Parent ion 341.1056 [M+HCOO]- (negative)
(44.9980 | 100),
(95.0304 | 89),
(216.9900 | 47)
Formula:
C16H13FN4O
Assigned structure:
n1cn(C)nc1-c1cccc(NC(=O)c2ccc(F)cc2)c1
Which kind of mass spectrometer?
Orbitrap ID-X
Which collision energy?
NCE 60
